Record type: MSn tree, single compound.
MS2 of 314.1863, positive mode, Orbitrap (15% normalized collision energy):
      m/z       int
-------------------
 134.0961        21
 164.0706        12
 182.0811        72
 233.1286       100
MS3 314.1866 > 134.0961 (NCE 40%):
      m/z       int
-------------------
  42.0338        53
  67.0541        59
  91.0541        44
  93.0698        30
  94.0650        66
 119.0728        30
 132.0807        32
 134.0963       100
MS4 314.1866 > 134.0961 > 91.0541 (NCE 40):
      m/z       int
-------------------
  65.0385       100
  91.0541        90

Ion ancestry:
C18H24N3O2+ -(C9H12N2O2)-> C9H12N+ -(C2H5N)-> C7H7+
Adduct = [M+H]+
Formula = C18H23N3O2
Smiles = CCc1[nH]c(=O)c(C(=O)N2CCCC2c2cccn2C)cc1C
